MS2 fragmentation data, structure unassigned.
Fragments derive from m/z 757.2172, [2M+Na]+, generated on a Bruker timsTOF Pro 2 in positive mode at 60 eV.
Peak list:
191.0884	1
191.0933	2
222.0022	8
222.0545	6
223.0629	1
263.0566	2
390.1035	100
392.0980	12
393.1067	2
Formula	C15H21N5O2S2
Rdbe	8
Groups	amide, thioether, morpholine, thiophene
Smiles	CN(Cc1ccsc1)C(=O)CSc1nnc(N2CCOCC2)n1C
Name	N-methyl-2-{[4-methyl-5-(morpholin-4-yl)-4H-1,2,4-triazol-3-yl]sulfanyl}-N-[(thiophen-3-yl)methyl]acetamide
